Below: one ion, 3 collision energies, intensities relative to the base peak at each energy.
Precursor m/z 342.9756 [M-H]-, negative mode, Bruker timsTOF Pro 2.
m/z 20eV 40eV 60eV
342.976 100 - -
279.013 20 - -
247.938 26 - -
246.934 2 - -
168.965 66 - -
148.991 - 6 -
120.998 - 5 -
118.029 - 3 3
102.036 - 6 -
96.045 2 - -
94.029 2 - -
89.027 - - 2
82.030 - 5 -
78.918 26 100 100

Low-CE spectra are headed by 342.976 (C12H12BrN2O3S-); high-CE spectra are headed by 78.918 (Br-).
1. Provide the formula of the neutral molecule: C12H13BrN2O3S
2. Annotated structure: Cc1conc1CS(=O)(=O)NCc1ccccc1Br
